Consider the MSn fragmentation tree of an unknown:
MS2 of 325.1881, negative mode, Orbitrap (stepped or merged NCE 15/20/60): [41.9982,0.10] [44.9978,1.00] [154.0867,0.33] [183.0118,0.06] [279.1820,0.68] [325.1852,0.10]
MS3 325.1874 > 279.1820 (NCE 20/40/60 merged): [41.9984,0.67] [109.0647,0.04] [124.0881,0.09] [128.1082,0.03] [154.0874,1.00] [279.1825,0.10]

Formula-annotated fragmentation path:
C15H25N4O4- -(CH2O2)-> C14H23N4O2-
1. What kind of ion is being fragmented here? [M+HCOO]-
2. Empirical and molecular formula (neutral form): C14H24N4O2
3. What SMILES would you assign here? CCc1nn(C)cc1NC(=O)NCC1(O)CCCCC1
